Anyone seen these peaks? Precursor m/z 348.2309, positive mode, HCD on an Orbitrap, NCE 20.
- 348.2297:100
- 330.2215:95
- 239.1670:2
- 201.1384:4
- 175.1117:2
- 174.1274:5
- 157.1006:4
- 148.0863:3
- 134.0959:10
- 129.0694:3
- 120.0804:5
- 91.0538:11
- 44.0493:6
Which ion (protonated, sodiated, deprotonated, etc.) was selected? [M+H]+
Suggest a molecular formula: C24H29NO
NEUTRAL_LOSSES: H2O (water) to 330.2215
Hallmark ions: 91.0538 = benzyl/tropylium
Identity: 5-[benzyl(methyl)amino]-1-cyclopentyl-1-phenylpent-3-yn-1-ol
Best-matching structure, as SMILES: CN(CC#CCC(O)(c1ccccc1)C1CCCC1)Cc1ccccc1
